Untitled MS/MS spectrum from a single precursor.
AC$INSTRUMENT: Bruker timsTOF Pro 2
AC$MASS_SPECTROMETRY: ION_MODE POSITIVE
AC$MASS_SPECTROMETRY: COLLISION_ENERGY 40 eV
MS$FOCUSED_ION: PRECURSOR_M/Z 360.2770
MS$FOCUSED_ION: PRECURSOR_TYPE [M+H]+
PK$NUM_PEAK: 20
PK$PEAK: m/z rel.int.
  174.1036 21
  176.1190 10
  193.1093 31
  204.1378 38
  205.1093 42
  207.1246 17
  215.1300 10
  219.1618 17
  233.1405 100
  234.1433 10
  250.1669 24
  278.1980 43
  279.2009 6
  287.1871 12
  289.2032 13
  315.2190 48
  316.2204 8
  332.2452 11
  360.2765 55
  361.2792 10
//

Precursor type [M+H]+; M(neutral) = 360.2770 - 1.0073 = 359.2697 Da.
Against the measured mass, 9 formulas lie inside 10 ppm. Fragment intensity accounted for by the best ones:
C17H34FN5O2 +0.2 ppm, 18%
C20H33N5O +3.4 ppm, 88%
C20H41NS2 +4.7 ppm, 57%
C15H33F4N5 +7.0 ppm, 0%
C19H37NO5 +7.1 ppm, 0%
Alternative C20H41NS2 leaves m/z 219.1618 unexplained; C20H33N5O annotates it as C12H19N4+.
Fragment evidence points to C20H33N5O; deviation +3.4 ppm, 7 rings plus double bonds.
Sub-formulas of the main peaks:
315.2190 C18H27N4O+, loss of dimethylamine or ethylamine (C2H7N)
278.1980 C14H24N5O+, loss of C6H10
250.1669 C12H20N5O+, loss of C8H14
233.1405 C12H17N4O+, loss of C8H17N
219.1618 C12H19N4+, loss of C8H15NO
207.1246 C10H15N4O+, loss of C10H19N
205.1093 C10H13N4O+, loss of C10H21N
193.1093 C9H13N4O+, loss of C11H21N
174.1036 C10H12N3+, loss of C10H22N2O
Verdict: Cc1nc(C(=O)N(C)C2CC(C)(C)C2)nc(N2CCC(N(C)C)C2)c1C (formula C20H33N5O).
